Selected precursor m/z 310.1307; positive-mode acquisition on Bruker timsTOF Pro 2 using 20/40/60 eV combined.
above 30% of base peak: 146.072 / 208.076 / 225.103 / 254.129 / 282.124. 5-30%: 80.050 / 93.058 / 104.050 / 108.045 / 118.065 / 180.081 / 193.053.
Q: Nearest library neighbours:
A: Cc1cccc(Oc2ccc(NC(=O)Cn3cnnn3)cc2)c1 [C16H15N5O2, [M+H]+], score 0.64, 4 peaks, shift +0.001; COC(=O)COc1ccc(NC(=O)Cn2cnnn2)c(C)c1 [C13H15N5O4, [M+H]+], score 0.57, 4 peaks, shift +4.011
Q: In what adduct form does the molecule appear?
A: [M+H]+
Q: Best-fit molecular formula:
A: C16H15N5O2
Q: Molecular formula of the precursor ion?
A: C16H16N5O2+
Q: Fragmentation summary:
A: 208.076 C14H10NO+; 180.081 C13H10N+; 118.065 C8H8N+; 93.058 C6H7N+; 80.050 C5H6N+
Q: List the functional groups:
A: amide; benzene ring
Q: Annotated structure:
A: Cc1ccc(Oc2ccccc2NC(=O)Cn2cnnn2)cc1
